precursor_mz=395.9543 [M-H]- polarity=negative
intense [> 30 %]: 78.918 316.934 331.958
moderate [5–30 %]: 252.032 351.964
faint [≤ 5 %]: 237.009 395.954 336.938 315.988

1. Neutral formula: C15H10BrClFN3O2
2. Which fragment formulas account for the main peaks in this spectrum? 351.964 C14H9BrClFN3-; 331.958 C14H8BrClN3-; 252.032 C14H7ClN3-; 78.918 Br-
3. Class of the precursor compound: Benzoic acids and derivatives
4. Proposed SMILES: c1cc(Nc2c(C(=O)O)cc3c(ncn3C)c2F)c(Cl)cc1Br
5. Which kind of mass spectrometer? Orbitrap ID-X, MSn scans merged into one pseudo-MS2
6. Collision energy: merged NCE 20/30/40/60
